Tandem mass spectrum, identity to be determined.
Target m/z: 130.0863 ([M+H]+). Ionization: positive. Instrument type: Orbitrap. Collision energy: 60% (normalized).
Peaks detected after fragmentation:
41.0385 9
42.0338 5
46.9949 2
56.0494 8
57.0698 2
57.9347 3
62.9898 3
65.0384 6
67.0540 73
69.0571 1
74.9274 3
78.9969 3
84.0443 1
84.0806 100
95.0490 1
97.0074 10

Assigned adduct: [M+H]+. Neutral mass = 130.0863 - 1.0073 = 129.0790 Da.
Unambiguously C6H11NO2: the only formula within 5 ppm (+0.3 ppm, RDBE 2).
Consistent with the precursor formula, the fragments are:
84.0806 C5H10N+, loss of formic acid (or H2O + CO) (CH2O2)
67.0540 C5H7+, loss of CH5NO2
65.0384 C5H5+, loss of CH7NO2
56.0494 C3H6N+, loss of C3H6O2
42.0338 C2H4N+, loss of C4H8O2
41.0385 C3H5+, loss of C3H7NO2
Substructures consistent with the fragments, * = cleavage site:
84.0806 *C1(N)CCCC1
67.0540 *C1(*)CCCC1
65.0384 *C1(*)CCCC1
Predicted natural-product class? Amino acids and Peptides / Small peptides / Aminoacids
Biological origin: Streptomyces hydrogenans
Identity: cycloleucine, C6H11NO2, structure O=C(O)C1(N)CCCC1.
